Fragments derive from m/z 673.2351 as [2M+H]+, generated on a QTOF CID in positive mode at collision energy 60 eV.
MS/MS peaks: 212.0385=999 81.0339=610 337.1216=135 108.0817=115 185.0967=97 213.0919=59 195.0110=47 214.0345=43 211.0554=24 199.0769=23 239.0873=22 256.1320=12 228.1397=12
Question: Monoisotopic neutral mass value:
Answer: 336.1144
Question: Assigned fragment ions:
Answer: 337.1216 C16H21N2O4S+, 213.0919 C14H13O2+, 212.0385 C9H10NO3S+, 195.0110 C9H7O3S+, 108.0817 C7H10N+, 81.0339 C5H5O+
Question: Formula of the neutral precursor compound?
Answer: C16H20N2O4S
Question: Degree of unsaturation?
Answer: 8
Question: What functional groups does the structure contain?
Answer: amide, sulfonamide, benzene ring, furan
Question: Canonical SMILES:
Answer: C(C)N(Cc1ccoc1)C(=O)c1cc(C)c(C)c(S(N)(=O)=O)c1
